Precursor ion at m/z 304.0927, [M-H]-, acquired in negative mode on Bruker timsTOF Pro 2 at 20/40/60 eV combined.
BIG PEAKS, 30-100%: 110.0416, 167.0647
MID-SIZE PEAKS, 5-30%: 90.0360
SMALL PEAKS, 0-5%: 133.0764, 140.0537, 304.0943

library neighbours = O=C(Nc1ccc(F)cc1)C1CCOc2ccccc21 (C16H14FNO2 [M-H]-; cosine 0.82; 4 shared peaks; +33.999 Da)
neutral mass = 305.0998
formula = C15H16FN3OS
name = 1-(2-fluorophenyl)-3-(6-methyl-4,5,6,7-tetrahydro-1,3-benzothiazol-2-yl)urea
smiles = CC1CCc2nc(NC(=O)Nc3ccccc3F)sc2C1
